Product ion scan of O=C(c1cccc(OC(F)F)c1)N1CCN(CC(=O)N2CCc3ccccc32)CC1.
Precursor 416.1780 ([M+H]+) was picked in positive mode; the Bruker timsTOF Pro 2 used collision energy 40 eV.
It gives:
{171.0258, 100} C8H5F2O2+
{269.1103, 95} C13H15F2N2O2+
{214.0685, 31} C10H10F2NO2+
{240.0838, 10} C12H12F2NO2+
{98.0840, 3} C5H10N2+
{143.0309, 2} C7H5F2O+
